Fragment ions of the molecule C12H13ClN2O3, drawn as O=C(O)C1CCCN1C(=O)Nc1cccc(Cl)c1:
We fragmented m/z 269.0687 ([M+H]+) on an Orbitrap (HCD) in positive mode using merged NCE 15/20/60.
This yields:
	70.0649; 1.00
	116.0706; 0.36
	269.0687; 0.21
	223.0634; 0.17
	128.0261; 0.06
	114.0549; 0.04
	126.0102; 0.03
